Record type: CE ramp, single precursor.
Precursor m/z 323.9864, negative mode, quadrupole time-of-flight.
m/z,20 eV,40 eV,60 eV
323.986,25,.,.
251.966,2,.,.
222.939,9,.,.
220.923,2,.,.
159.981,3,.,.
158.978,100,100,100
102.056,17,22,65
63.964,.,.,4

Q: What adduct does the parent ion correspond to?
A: [M-H]-
Q: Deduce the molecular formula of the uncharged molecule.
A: C11H13Cl2NO4S
Q: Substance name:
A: 2-[N-methyl(2,6-dichlorophenyl)methanesulfonamido]propanoic acid
Q: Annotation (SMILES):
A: CC(C(=O)O)N(C)S(=O)(=O)Cc1c(Cl)cccc1Cl
